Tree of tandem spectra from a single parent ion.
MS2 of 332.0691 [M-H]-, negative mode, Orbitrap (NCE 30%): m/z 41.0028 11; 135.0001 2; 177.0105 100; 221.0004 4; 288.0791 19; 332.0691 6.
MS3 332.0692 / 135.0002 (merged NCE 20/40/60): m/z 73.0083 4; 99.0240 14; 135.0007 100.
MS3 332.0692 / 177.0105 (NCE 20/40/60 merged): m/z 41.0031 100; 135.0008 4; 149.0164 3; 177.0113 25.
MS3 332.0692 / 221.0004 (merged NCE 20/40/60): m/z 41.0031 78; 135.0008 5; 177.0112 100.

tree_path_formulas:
C17H15ClNO4-, minus C7H9NO3 gives C10H6ClO-
Formula	C17H16ClNO4
Smiles	O=C(O)C1CCCN(C(=O)c2ccc(-c3ccccc3Cl)o2)C1
